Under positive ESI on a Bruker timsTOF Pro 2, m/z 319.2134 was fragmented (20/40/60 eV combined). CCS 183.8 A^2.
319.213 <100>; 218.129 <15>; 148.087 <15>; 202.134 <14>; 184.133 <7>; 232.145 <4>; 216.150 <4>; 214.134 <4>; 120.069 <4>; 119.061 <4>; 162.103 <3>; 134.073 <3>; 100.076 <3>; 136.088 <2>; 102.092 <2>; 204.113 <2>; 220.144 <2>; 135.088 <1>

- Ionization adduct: [M+H]+
- Neutral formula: C17H26N4O2
- Major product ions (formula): 232.145 C13H18N3O+, 218.129 C12H16N3O+, 202.134 C12H16N3+, 184.133 C10H18NO2+, 148.087 C8H10N3+
- Which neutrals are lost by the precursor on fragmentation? C4H9NO (morpholine) to 232.145
- Structural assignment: OC1(CN2CCOCC2)CCN(c2ccnc(C3CC3)n2)CC1
